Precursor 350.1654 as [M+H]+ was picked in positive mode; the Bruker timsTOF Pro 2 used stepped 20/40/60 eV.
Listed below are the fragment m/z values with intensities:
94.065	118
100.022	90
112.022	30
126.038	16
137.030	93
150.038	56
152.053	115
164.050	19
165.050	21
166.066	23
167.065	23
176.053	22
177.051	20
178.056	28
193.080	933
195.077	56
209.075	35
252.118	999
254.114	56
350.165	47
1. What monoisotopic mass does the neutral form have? 349.1572
2. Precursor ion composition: C16H24N5O2S+
3. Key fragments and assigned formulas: 252.118 C12H18N3OS+; 209.075 C10H13N2OS+; 193.080 C10H13N2S+; 152.053 C8H10NS+; 150.038 C8H8NS+; 137.030 C7H7NS+; 100.022 C4H6NS+; 94.065 C6H8N+
4. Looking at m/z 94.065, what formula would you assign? C6H8N+
5. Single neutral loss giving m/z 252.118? C4H6N2O
6. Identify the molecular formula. C16H23N5O2S
7. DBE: 8
8. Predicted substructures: amide; tertiary amine; pyrrolidine; thiazole
9. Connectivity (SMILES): o1nc(CC)nc1C(C)N1CCC(NC(C)=O)(c2nc(C)cs2)C1
